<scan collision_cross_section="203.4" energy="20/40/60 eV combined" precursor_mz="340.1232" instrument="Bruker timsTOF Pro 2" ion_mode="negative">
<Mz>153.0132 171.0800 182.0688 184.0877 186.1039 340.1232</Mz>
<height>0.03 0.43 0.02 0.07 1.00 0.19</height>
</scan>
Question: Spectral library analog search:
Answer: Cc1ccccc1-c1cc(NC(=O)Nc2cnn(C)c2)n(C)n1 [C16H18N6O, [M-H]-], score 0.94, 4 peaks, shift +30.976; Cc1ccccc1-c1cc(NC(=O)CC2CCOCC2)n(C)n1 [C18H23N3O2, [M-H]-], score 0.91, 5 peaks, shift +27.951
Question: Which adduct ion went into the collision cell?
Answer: [M-H]-
Question: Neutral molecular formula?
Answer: C17H19N5OS
Question: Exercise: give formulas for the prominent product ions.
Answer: 186.1039 C11H12N3-, 184.0877 C11H10N3-
Question: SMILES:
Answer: Cc1csc(CNC(=O)Nc2cc(-c3ccccc3C)nn2C)n1
